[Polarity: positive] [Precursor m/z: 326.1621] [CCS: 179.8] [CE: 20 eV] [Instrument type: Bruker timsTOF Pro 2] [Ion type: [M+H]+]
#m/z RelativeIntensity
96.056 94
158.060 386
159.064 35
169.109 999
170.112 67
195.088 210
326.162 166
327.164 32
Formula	C17H19N5O2
Rdbe	11
Groups	amide; methoxy; benzene ring; indole; pyrrolidine
Smiles	O=C(c1cc2ccc(C)cc2[nH]1)N1CC(OC)CC1c1ncn[nH]1
Name	2-[(2S,4R)-4-methoxy-2-(1H-1,2,4-triazol-5-yl)pyrrolidine-1-carbonyl]-6-methyl-1H-indole
